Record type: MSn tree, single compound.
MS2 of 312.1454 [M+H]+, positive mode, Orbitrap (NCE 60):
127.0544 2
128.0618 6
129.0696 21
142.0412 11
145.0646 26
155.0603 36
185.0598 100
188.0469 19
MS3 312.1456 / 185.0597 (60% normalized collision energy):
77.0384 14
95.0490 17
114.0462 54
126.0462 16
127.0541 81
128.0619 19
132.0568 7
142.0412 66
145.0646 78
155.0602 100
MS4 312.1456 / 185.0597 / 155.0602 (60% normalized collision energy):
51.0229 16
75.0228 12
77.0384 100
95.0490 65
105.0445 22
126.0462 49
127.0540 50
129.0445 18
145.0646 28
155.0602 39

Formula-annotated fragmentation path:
C16H18N5O2+, minus C4H9N5 gives C12H9O2+
Question: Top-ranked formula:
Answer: C16H17N5O2
Question: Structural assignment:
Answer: CCCn1nnc(NC(=O)c2cc3ccccc3cc2OC)n1
